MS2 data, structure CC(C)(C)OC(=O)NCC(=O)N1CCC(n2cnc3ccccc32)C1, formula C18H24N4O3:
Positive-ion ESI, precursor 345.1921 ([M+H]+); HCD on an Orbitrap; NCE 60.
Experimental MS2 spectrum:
70.0646|100 C4H8N+
119.0599|35 C7H7N2+
127.0861|9 C6H11N2O+
176.0816|3
188.1179|7 C11H14N3+
245.1396|8 C13H17N4O+
